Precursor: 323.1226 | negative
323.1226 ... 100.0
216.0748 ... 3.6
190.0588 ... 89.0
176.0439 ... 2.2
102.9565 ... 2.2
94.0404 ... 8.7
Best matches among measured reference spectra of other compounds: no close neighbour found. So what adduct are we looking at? [M-H]-. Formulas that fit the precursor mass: C17H22FO3P (+2.5 ppm), C14H15F3N6 (-3.6 ppm), C13H23Cl2FN4 (+4.6 ppm); 26 CHNOPSFCl formulas within 5 ppm. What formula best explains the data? C14H15F3N6. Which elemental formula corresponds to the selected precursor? C14H14F3N6-. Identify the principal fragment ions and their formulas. 216.0748 C9H9F3N3-, 190.0588 C7H7F3N3-, 94.0404 C4H4N3-. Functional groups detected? pyrimidine, trifluoromethyl. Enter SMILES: Cc1nc(N(C)C2CN(c3cnccn3)C2)cc(C(F)(F)F)n1. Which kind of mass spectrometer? Orbitrap ID-X. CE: NCE 20%.
